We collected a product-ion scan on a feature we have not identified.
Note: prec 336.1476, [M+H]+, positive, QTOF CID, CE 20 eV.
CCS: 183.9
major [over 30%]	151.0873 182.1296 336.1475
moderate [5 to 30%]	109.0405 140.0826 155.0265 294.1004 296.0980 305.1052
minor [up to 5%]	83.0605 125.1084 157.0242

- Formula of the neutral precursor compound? C17H22ClN3O2
- Which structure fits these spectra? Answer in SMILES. Cc1nn(C(C)C)cc1C(=O)N(C)C(CO)c1ccc(Cl)cc1
- Structure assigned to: N-[1-(4-chlorophenyl)-2-hydroxyethyl]-N,3-dimethyl-1-(propan-2-yl)-1H-pyrazole-4-carboxamide
